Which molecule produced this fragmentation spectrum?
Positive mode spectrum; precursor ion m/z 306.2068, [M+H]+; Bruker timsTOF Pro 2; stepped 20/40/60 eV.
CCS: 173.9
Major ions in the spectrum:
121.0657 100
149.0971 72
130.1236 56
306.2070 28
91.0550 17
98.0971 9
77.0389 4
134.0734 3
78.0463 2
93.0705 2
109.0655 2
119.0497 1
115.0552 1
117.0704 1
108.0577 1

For [M+H]+ the neutral molecule weighs 306.2068 - 1.0073 = 305.1995.
10 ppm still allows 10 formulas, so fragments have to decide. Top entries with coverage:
C11H27N7OS -0.8 ppm, 26%
C18H27NO3 +1.4 ppm, 99%
C11H24FN7O2 +6.5 ppm, 27%
Final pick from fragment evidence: C18H27NO3, at +1.4 ppm, RDBE 6.
Observed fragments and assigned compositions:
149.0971 C10H13O+, loss of C8H15NO2
134.0734 C9H10O+, loss of C9H18NO2
130.1236 C7H16NO+, loss of C11H12O2
121.0657 C8H9O+, loss of C10H19NO2
98.0971 C6H12N+, loss of C12H16O3
91.0550 C7H7+, loss of C11H21NO3; benzyl/tropylium
77.0389 C6H5+, loss of C12H23NO3; phenyl
Solution: 1-[3-(methoxymethyl)piperidin-1-yl]-2-(4-methoxyphenyl)butan-1-one (C18H27NO3), SMILES CCC(C(=O)N1CCCC(COC)C1)c1ccc(OC)cc1.
